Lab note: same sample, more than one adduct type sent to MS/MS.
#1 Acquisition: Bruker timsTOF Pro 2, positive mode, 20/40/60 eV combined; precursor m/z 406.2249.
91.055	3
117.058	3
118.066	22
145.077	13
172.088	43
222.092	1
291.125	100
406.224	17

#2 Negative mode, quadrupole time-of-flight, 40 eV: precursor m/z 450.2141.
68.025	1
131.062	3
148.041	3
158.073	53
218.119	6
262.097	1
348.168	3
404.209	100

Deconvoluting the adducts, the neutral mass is 405.2176 from 406.2249 as [M+H]+; 405.2159 from 450.2141 as [M+HCOO]-.
Formula: C23H27N5O2
Annotate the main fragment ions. from the [M+HCOO]- precursor, 404.209 C23H26N5O2-, 218.119 C13H16NO2-, 158.073 C9H8N3-, 131.062 C8H7N2-
SMILES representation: Cc1cc(CNc2ccc(C(=O)N3CC(C)OC(C)C3)cc2)ccc1-n1cncn1
Identify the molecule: 4-(2,6-dimethylmorpholine-4-carbonyl)-N-{[3-methyl-4-(1H-1,2,4-triazol-1-yl)phenyl]methyl}aniline
